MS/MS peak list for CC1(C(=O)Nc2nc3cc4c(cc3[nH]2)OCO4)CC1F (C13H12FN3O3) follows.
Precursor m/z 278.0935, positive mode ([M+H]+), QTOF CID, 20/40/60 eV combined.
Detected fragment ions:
73.046 ... 9 C4H6F+
101.041 ... 8 C5H6FO+
146.035 ... 4 C7H4N3O+
148.051 ... 5
161.035 ... 3 C8H5N2O2+
174.030 ... 8
176.049 ... 4
177.054 ... 4
178.062 ... 7
200.082 ... 4
204.041 ... 28 C9H6N3O3+
230.093 ... 17
250.099 ... 5 C12H13FN3O2+
258.088 ... 12 C13H12N3O3+
260.084 ... 4 C13H11FN3O2+
278.094 ... 100 C13H13FN3O3+
CCS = 164.4
